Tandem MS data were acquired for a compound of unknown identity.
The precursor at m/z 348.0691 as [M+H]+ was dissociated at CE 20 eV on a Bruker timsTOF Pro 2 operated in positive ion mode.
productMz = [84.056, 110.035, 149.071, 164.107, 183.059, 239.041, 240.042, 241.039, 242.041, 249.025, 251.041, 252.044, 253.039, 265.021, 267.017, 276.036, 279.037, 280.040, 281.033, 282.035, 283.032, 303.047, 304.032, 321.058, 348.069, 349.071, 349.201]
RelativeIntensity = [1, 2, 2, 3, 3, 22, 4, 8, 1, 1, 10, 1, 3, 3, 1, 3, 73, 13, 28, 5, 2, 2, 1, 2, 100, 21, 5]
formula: C15H14ClN5OS
smiles: Cc1nc(NC(=O)Cn2cncn2)sc1Cc1ccccc1Cl
